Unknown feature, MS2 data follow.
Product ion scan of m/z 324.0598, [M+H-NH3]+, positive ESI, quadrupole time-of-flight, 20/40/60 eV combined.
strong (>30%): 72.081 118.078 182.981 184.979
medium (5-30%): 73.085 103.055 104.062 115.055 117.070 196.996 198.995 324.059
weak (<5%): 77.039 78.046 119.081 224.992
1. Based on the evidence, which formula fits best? C15H21BrN2O2
2. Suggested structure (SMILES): Cc1cc(CCC(=O)N(CC(N)=O)C(C)C)ccc1Br
3. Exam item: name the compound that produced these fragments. 3-(4-bromo-3-methylphenyl)-N-(carbamoylmethyl)-N-(propan-2-yl)propanamide
